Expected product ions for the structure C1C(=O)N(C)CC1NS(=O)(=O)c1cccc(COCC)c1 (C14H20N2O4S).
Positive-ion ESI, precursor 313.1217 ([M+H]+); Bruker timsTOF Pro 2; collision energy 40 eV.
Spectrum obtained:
69.0459   114,
77.0406   27,
79.0550   26,
84.0455   57,
89.0397   399,
91.0555   1000,
96.0454   167,
98.0610   118,
107.0500   111,
111.0565   179,
135.0807   58,
139.0221   27,
155.0170   89
Collision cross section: 162.5
